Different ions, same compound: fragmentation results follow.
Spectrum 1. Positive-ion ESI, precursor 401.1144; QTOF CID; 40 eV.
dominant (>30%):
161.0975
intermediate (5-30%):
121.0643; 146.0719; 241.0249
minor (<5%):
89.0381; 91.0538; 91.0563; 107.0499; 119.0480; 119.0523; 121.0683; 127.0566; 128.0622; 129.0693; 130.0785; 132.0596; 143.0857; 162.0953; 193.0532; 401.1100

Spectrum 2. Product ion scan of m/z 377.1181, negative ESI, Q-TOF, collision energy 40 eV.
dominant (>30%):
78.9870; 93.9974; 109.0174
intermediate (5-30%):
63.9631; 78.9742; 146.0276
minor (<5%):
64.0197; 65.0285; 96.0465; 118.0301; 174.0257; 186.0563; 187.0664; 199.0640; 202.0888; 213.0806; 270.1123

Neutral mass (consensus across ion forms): 378.1252 from 401.1144 as [M+Na]+; 378.1254 from 377.1181 as [M-H]-
What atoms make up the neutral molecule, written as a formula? C18H22N2O5S
Annotate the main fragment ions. from the [M-H]- precursor, 109.0174 C5H3NO2-, 93.9974 CH4NO2S-, 78.9870 CH3O2S-, 78.9742 HNO2S-, 63.9631 O2S-
Canonical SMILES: COc1ccc(C(NC(=O)c2ccc(CNS(C)(=O)=O)o2)C2CC2)cc1
